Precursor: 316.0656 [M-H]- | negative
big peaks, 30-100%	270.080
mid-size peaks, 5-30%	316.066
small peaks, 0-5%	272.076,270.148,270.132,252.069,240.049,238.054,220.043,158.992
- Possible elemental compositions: C9H15N7O2S2 (0.0 ppm), C10H21Cl2N3O2S (-0.9 ppm), C8H17ClFN5O3S (+1.3 ppm), C13H16FNO5S (-1.4 ppm), C13H14ClF2N3O2 (-4.4 ppm); 25 CHNOPSFCl formulas within 5 ppm
- Elemental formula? C13H16FNO5S
- Major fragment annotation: 272.076 C12H15FNO3S-
- Structure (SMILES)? COC1CCN(S(=O)(=O)c2ccc(C(=O)O)cc2F)CC1
- Which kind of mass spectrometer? Orbitrap ID-X
- Collision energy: 20% (normalized)
